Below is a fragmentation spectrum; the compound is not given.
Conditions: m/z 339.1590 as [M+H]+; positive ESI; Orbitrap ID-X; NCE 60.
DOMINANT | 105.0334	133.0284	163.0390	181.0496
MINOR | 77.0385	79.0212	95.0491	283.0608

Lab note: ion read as [M+H]+, so M = 339.1590 - 1.0073 = 338.1517 Da.
Within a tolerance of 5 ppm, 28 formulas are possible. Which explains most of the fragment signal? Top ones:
C21H22O4 -0.3 ppm, 98%
C15H23N4O3P +2.8 ppm, 79%
C18H23FO5 -3.6 ppm, 98%
C14H19FN6O3 +4.3 ppm, 79%
Result: C21H22O4 (-0.3 ppm, RDBE 11). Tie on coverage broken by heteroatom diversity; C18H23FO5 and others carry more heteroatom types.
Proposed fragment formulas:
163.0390 C9H7O3+, loss of C12H16O
133.0284 C8H5O2+, loss of C13H18O2
105.0334 C7H5O+, loss of C14H18O3; benzoyl
95.0491 C6H7O+, loss of C15H16O3
Name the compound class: Phenylpropanoids and polyketides / Linear 1,3-diarylpropanoids
Reported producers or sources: Angelica keiskei, Angelica archangelica
The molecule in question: 4-Hydroxyderricin (C21H22O4), SMILES COc1ccc(C(=O)C=Cc2ccc(O)cc2)c(O)c1CC=C(C)C.
